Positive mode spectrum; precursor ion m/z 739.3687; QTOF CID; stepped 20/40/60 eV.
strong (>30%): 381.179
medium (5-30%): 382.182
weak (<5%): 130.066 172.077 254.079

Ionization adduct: [2M+Na]+. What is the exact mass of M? 358.1893. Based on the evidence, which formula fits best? C20H26N2O4. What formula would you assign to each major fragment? 381.179 C20H26N2NaO4+. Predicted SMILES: CC(=O)N1C=Cc2ccccc2C1CC(=O)NCC(CC(C)C)C(=O)O.
